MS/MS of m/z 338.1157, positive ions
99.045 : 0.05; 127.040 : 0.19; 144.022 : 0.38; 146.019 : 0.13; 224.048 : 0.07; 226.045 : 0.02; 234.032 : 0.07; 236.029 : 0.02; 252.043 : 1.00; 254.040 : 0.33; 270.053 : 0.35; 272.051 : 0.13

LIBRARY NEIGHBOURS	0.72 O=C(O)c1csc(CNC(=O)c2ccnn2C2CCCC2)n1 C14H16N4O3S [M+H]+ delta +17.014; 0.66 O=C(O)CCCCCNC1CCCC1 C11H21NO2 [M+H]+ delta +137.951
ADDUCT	[M+H]+
NEUTRAL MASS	337.1081
FORMULA	C17H20ClNO4
FRAGMENTS	270.053 C12H13ClNO4+; 252.043 C12H11ClNO3+; 144.022 C6H7ClNO+
NAME	(1s,3s)-3-{[5-chloro-2-(cyclopentyloxy)phenyl]carbamoyl}cyclobutane-1-carboxylic acid
SMILES	c1cc(OC2CCCC2)c(NC(=O)C2CC(C(=O)O)C2)cc1Cl
INSTRUMENT	Bruker timsTOF Pro 2
COLLISION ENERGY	20 eV
CCS	182.2
